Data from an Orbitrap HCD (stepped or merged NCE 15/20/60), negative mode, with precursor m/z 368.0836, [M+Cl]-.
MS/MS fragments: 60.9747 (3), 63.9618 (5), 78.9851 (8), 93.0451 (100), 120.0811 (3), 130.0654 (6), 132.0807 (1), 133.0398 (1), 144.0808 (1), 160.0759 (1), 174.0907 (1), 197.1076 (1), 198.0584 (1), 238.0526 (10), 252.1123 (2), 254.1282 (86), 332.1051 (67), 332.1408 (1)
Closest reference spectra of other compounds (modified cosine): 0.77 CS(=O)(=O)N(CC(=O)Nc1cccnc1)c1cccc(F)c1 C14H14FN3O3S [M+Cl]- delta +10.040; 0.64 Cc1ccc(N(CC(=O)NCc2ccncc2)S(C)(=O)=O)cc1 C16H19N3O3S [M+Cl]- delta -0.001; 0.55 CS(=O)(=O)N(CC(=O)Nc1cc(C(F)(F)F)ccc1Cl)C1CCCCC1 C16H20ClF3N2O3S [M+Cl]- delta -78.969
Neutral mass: 333.1147
Deduce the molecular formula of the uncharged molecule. C16H19N3O3S
Assigned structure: Cc1ccc(C)c(N(CC(=O)Nc2cccnc2)S(C)(=O)=O)c1
